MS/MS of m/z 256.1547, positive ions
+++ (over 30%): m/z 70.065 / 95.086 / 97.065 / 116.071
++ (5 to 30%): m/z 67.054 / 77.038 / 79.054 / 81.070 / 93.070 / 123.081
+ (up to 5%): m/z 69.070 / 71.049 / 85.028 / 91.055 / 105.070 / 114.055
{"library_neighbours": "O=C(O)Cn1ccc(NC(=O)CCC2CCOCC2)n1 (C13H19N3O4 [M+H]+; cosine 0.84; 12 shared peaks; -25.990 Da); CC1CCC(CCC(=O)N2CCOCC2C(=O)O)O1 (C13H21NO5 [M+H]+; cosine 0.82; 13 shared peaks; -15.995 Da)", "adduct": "[M+H]+", "candidate_formulas": "C13H21NO4 (+1.4 ppm), C10H22FNO5 (-3.0 ppm), C7H22N5O3P (+5.5 ppm), C11H18FN5O (-8.3 ppm); 8 CHNOPSFCl formulas within 10 ppm", "formula": "C13H21NO4", "diagnostic_ions": "70.065 = pyrrolinium (proline/pyrrolidine immonium)", "rdbe": "4", "groups": "carboxylic acid, amide, pyrrolidine", "smiles": "O=C(O)C1CCCN1C(=O)CCC1CCCOC1", "instrument": "Bruker timsTOF Pro 2", "collision_energy": "40 eV", "ccs": "157.3"}
